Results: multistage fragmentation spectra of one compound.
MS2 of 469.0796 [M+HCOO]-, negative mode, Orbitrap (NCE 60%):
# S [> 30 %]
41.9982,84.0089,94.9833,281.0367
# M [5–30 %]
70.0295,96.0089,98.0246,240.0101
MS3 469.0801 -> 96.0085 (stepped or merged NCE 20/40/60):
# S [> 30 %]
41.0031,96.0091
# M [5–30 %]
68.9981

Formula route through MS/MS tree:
C19H16F3N4O5S- -(C15H14F3N3O3S)-> C4H2NO2-
Formula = C18H15F3N4O3S
Smiles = Cc1nn(-c2cccc(C(F)(F)F)c2)c2sc(C(=O)NCC3CNC(=O)O3)cc12
